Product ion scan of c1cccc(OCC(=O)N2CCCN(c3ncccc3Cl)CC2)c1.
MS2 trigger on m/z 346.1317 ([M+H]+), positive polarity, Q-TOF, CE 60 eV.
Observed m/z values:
mz = [77.040, 107.050, 111.996, 141.023, 153.023, 155.038, 167.038, 181.054]
intensity = [448, 193, 448, 999, 231, 433, 193, 199]
